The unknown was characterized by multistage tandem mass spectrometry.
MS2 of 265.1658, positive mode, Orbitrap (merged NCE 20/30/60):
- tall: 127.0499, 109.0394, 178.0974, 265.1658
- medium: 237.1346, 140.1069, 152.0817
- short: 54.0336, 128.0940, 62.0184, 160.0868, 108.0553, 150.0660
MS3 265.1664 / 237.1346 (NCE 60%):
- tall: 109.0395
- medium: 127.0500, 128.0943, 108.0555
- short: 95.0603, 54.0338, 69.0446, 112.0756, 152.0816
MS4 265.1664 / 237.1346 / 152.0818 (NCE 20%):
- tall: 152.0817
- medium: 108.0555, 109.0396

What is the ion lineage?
C13H21N4O2+, minus C2H4 gives C11H17N4O2+, minus C4H7NO gives C7H10N3O+
Ion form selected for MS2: [M+H]+. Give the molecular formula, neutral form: C13H20N4O2. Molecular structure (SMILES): Cn1ccc(C(=O)N2CCC(N3CCOCC3)C2)n1.
